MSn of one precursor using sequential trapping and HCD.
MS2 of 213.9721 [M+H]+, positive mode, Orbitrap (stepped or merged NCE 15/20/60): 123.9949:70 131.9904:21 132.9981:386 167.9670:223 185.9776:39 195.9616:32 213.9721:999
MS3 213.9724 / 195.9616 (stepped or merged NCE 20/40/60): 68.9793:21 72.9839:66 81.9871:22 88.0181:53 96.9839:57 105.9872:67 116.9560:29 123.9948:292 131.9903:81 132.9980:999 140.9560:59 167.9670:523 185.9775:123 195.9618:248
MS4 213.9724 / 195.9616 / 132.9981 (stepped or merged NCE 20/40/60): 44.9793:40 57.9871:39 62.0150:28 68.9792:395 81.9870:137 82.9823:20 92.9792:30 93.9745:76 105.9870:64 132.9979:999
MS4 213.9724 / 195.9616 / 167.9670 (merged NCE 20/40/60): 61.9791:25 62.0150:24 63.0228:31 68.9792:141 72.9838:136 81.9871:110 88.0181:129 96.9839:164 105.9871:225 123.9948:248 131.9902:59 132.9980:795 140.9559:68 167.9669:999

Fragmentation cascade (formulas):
C8H5ClNO2S+, minus H2O gives C8H3ClNOS+, minus CClO gives C7H3NS+
C8H5ClNO2S+, minus H2O gives C8H3ClNOS+, minus CO gives C7H3ClNS+
1. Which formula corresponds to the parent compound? C8H4ClNO2S
2. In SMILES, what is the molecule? O=C(O)c1csc2cc(Cl)cnc12
